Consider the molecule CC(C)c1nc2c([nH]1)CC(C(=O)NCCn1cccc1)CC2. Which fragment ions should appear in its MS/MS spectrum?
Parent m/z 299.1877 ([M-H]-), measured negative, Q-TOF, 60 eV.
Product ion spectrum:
<peaks>
135.092:100 = C8H11N2-
119.060:15 = C7H7N2-
107.061:13 = C6H7N2-
120.068:5 = C7H8N2-
66.035:3 = C4H4N-
133.075:3 = C8H9N2-
106.054:3 = C6H6N2-
</peaks>
Collision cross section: 175.9
